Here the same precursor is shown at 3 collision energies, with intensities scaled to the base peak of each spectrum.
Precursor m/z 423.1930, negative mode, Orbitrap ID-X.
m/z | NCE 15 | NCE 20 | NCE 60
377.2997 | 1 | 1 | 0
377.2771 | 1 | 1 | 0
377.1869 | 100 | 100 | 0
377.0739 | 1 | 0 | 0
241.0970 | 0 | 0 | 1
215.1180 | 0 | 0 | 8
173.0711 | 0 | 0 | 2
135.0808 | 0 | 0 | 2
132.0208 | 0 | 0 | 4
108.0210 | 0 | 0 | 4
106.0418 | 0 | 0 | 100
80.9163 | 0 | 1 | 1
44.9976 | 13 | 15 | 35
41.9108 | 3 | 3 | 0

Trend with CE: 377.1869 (C23H25N2O3-) dominant early, 106.0418 (C7H6O-) dominant late.
{"adduct": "[M+HCOO]-", "fragments": "377.1869 C23H25N2O3-; 106.0418 C7H6O-", "formula": "C23H26N2O3", "smiles": "CCOc1ccc(CC(=O)Nc2ccc3c(c2)CCCN3C(=O)C2CC2)cc1"}
